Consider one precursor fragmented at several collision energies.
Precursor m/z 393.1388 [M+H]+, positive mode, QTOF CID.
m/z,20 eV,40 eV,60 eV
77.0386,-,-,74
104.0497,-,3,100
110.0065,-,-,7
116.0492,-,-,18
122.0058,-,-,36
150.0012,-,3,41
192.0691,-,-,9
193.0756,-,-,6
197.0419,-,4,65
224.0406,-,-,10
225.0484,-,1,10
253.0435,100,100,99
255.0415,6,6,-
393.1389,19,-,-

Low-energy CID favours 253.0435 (C14H9N2OS+), whereas high-energy CID favours 104.0497 (C7H6N+).
- MS2 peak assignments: 253.0435 C14H9N2OS+; 225.0484 C13H9N2S+; 104.0497 C7H6N+; 77.0386 C6H5+
- Molecular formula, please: C21H20N4O2S
- Structure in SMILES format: O=C1NCC2C1CCCN2C(=O)c1cn(-c2ccccc2)nc1-c1cccs1
